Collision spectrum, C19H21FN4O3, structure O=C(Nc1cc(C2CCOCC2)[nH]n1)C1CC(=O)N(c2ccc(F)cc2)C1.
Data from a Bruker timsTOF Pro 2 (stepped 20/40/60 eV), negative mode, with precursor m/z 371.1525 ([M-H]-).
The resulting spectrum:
above 30% of base peak: 248.104 [C12H14N3O3-], 371.153 [C19H20FN4O3-]
5-30%: 136.088 [C7H10N3-], 162.067 [C8H8N3O-], 166.099 [C8H12N3O-], 192.078 [C9H10N3O2-], 204.047 [C11H7FNO2-], 204.115 [C11H14N3O-], 220.110 [C11H14N3O2-], 260.105 [C13H14N3O3-]
below 5%: 110.041 [C6H5FN-], 148.088 [C8H10N3-], 164.052 [C9H7FNO-], 174.104 [C10H12N3-], 218.093 [C11H12N3O2-]
